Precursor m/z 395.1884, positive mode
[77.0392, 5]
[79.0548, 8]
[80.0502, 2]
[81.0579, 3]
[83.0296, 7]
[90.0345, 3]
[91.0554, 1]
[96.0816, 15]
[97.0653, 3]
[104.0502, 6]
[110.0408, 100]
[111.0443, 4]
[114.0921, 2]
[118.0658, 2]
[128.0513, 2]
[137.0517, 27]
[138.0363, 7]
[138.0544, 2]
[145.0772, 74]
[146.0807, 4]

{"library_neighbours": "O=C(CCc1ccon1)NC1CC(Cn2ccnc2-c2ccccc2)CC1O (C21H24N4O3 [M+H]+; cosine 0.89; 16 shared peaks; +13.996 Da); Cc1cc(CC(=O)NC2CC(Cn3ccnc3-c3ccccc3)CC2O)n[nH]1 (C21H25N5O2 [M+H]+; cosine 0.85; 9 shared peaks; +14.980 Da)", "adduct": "[M+H]+", "formula": "C22H23FN4O2", "smiles": "O=C(Cc1ccc(F)cn1)NC1CC(Cn2ccnc2-c2ccccc2)CC1O", "instrument": "Bruker timsTOF Pro 2", "collision_energy": "60 eV", "ccs": "196.5"}
